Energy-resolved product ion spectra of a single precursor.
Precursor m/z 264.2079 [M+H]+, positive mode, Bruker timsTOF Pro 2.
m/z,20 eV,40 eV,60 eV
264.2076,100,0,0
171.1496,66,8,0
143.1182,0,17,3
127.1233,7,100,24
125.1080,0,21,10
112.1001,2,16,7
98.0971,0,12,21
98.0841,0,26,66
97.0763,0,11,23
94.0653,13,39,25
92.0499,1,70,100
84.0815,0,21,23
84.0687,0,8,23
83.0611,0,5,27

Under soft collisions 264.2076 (C15H26N3O+) leads; under hard collisions 92.0499 (C6H6N+) leads.
Molecular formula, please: C15H25N3O
Resolved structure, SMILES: CCC1CN(Cc2cccnc2)CCN1CC(C)O
